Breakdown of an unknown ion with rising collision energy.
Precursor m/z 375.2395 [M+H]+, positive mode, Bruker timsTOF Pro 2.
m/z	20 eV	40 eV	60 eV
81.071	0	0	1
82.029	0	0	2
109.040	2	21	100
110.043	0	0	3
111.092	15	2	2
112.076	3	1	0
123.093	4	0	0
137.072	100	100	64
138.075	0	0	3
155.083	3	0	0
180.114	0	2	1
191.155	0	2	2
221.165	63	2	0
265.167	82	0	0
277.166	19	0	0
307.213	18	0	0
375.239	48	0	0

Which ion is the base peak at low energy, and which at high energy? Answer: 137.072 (C7H9N2O+) and 109.040 (C5H5N2O+), respectively.
1. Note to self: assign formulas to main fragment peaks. 307.213 C16H27N4O2+, 277.166 C14H21N4O2+, 265.167 C13H21N4O2+, 221.165 C13H21N2O+, 137.072 C7H9N2O+, 111.092 C6H11N2+, 109.040 C5H5N2O+
2. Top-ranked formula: C20H30N4O3
3. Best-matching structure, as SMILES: n1(CC)ncc(C(=O)N2CCN(C(=O)C3CC3)C3(CCOCC3)CC2)c1C
